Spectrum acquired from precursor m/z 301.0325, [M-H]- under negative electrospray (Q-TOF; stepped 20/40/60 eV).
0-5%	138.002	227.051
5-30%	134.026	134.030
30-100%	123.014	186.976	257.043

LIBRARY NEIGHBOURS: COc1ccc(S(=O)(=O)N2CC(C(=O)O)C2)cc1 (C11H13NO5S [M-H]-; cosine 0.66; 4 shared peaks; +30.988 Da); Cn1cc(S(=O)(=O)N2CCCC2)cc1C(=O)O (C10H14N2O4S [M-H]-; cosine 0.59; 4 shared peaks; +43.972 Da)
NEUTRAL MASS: 302.0395
FORMULA: C11H14N2O4S2
FRAGMENTS: 257.043 C10H13N2O2S2-, 134.030 C4H8NO2S-, 123.014 C6H5NS-
SMILES: O=S(=O)(c1ccc(SCC(=O)O)nc1)N1CCCC1
NAME: 2-{[5-(pyrrolidine-1-sulfonyl)pyridin-2-yl]sulfanyl}acetic acid
